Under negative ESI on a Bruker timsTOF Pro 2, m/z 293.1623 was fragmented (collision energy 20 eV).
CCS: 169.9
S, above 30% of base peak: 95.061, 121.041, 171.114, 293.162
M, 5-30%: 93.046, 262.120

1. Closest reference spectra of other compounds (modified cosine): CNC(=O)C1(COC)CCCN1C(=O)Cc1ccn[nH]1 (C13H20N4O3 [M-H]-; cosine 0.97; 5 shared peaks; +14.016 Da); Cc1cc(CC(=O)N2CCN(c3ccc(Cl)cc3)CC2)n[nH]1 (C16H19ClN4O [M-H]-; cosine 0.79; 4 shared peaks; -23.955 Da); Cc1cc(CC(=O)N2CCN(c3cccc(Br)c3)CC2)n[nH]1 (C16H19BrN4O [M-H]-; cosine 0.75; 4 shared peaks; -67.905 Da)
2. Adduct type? [M-H]-
3. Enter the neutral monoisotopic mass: 294.1692
4. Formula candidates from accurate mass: C14H22N4O3 (+1.3 ppm), C12H27N2O4P (-4.3 ppm), C13H26O7 (+5.9 ppm), C12H19FN8 (-7.1 ppm), C14H25ClF2N2 (+7.3 ppm); 13 CHNOPSFCl formulas within 10 ppm
5. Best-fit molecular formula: C14H22N4O3
6. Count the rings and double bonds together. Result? 6
7. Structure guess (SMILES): CNC(=O)C1(COC)CCCN1C(=O)Cc1cc(C)[nH]n1
